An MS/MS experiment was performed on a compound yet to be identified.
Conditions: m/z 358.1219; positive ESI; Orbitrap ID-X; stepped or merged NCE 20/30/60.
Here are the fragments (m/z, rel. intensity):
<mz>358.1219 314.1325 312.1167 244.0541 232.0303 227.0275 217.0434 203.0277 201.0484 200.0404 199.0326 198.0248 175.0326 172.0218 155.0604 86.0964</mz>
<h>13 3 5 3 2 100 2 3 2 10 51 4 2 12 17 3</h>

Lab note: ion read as [M+H]+, so M = 358.1219 - 1.0073 = 357.1146 Da.
Mass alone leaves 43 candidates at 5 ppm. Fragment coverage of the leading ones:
C18H19N3O3S -0.2 ppm, 100%
C12H18F3N3O6 -0.4 ppm, 92%
C9H21FN7O3PS -0.6 ppm, 97%
C17H21ClFNO4 +0.9 ppm, 84%
C11H16FN9O2S +4.1 ppm, 96%
C18H19N3O3S (-0.2 ppm, RDBE 11) gives the best fit to the product ions.
Explaining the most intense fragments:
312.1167 C17H18N3OS+, loss of formic acid (or H2O + CO) (CH2O2)
227.0275 C12H7N2OS+, loss of C6H13NO2
200.0404 C11H8N2S+, loss of C7H12NO3
199.0326 C11H7N2S+, loss of C7H13NO3
198.0248 C11H6N2S+, loss of C7H14NO3
Any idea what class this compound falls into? Organic acids and derivatives > Carboxylic acids and derivatives > Amino acids, peptides, and analogues
Formula C18H19N3O3S - structure CCC(C)C(NC(=O)c1ccc2nc(-n3cccc3)sc2c1)C(=O)O.
